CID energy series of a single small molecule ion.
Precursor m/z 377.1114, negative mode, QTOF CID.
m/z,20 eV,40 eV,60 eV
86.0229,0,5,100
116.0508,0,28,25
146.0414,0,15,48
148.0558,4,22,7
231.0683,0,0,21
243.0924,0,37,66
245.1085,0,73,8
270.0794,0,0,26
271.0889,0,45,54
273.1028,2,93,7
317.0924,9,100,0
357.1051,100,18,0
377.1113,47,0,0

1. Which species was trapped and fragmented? [M-H]-
2. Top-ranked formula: C19H17F3N2O3
3. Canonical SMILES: O=C(Nc1ccccc1CCC(F)(F)F)c1cccc(N2CCOC2=O)c1
